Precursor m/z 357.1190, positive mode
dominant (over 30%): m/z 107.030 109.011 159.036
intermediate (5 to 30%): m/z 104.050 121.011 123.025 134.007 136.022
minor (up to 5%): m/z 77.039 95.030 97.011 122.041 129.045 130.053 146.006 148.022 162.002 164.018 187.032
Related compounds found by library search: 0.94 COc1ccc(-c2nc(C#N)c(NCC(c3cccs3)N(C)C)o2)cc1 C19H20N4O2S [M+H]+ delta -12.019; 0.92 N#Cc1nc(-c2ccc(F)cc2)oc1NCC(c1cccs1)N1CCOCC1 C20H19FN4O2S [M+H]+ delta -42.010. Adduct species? [M+H]+. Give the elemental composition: C18H17FN4OS. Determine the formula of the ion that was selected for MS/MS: C18H18FN4OS+. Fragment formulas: 159.036 C9H4FN2+, 136.022 C7H6NS+, 109.011 C6H5S+. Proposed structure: CN(C)C(CNc1oc(-c2ccccc2F)nc1C#N)c1cccs1. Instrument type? Bruker timsTOF Pro 2. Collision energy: 60 eV. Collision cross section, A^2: 185.4.
